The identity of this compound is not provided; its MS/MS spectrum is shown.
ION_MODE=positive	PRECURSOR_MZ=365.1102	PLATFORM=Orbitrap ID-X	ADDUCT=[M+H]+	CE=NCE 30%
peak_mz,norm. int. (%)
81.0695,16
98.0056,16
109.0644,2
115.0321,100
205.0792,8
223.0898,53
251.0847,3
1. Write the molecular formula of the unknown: C16H20N4O2S2
2. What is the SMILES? O=C(NCc1nccs1)C1CCC(C(=O)NCc2nccs2)CC1
